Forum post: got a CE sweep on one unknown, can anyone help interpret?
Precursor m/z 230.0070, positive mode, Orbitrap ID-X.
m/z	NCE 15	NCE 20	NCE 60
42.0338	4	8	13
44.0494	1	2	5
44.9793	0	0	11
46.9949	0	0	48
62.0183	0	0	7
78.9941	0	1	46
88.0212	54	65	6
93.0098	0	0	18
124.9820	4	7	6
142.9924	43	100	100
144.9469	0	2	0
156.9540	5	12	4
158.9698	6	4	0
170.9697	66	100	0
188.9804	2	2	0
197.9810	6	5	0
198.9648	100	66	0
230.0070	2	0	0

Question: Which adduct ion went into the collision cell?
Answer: [M+H]+
Question: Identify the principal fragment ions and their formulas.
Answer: 198.9648 C4H8O3PS2+; 170.9697 C3H8O2PS2+; 156.9540 C2H6O2PS2+; 88.0212 C3H6NS+; 46.9949 CH3S+; 44.9793 CHS+; 42.0338 C2H4N+
Question: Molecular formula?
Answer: C5H12NO3PS2
Question: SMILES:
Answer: CNC(=O)CSP(=S)(OC)OC
Question: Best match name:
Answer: dimethoate
